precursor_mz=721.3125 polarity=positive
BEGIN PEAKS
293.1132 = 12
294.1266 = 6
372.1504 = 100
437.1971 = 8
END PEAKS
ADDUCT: [2M+Na]+
FORMULA: C18H21F2N3O2
RDBE: 9
SMILES: Cc1ccc2c(c1)OC(C)CN2C(=O)Cc1c(C)nn(C(F)F)c1C
INSTRUMENT: Bruker timsTOF Pro 2
COLLISION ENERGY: 40 eV
CCS: 250.6
